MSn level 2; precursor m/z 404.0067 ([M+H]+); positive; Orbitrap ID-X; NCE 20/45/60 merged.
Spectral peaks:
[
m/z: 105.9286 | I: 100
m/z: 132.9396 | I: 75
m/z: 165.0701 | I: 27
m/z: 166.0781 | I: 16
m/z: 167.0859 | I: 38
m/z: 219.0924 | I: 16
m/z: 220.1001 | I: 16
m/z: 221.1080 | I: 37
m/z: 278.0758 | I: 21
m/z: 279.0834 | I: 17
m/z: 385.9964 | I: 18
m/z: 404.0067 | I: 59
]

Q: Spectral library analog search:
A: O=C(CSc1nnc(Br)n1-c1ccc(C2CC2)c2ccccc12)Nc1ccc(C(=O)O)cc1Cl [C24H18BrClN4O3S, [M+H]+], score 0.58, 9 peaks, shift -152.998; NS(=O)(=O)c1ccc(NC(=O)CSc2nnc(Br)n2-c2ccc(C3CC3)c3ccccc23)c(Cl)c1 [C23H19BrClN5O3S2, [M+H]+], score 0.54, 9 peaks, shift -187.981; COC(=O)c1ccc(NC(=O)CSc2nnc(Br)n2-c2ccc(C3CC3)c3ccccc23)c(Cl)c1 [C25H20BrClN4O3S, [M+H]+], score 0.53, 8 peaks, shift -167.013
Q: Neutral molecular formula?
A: C17H14BrN3O2S
Q: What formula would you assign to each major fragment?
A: 385.9964 C17H13BrN3OS+; 279.0834 C16H13N3S+; 278.0758 C16H12N3S+; 167.0859 C13H11+; 165.0701 C13H9+
Q: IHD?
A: 12
Q: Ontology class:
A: Organoheterocyclic compounds > Azoles > Triazoles
Q: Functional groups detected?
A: carboxylic acid; thioether; benzene ring; aryl bromide
Q: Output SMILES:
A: O=C(O)CSc1nnc(Br)n1-c1ccc(C2CC2)c2ccccc12
Q: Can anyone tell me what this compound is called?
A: Lesinurad
